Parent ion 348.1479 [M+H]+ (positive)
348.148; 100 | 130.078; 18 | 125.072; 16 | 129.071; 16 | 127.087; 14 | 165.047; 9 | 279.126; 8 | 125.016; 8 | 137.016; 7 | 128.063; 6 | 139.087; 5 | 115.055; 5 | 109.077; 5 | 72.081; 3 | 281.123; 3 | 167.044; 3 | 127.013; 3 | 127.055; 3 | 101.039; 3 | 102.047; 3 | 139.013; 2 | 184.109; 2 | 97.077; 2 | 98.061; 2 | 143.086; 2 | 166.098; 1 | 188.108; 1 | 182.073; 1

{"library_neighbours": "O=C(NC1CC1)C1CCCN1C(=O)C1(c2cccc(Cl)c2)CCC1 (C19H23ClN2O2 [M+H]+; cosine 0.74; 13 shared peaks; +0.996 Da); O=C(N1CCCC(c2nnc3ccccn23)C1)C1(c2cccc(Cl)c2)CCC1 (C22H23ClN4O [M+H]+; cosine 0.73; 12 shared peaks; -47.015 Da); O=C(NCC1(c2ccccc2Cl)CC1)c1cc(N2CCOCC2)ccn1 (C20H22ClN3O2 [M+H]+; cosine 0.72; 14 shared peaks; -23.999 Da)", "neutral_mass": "347.1401", "formula": "C18H22ClN3O2", "precursor_ion": "C18H23ClN3O2+", "smiles": "Cc1nn(C)c(C)c1OCC(=O)NCC1(c2ccccc2Cl)CC1", "name": "N-{[1-(2-chlorophenyl)cyclopropyl]methyl}-2-[(1,3,5-trimethyl-1H-pyrazol-4-yl)oxy]acetamide", "instrument": "Bruker timsTOF Pro 2", "collision_energy": "stepped 20/40/60 eV", "ccs": "180.7"}
